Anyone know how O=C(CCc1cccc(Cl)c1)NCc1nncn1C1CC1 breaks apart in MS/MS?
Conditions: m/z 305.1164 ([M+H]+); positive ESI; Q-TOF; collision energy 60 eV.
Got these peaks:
[103.055, 100],[110.072, 87],[125.016, 51],[122.072, 35],[139.032, 31],[77.040, 29],[97.051, 15],[70.041, 12],[139.099, 10],[129.070, 9],[82.041, 8],[128.063, 6]
Collision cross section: 163.1
